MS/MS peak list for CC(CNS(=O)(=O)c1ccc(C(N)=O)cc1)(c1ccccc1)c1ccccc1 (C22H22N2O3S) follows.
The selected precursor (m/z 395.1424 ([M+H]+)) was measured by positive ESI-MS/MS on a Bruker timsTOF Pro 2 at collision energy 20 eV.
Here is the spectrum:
195.117, 100; 91.054, 14; 117.071, 13; 201.032, 6
Ion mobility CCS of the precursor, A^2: 198.0
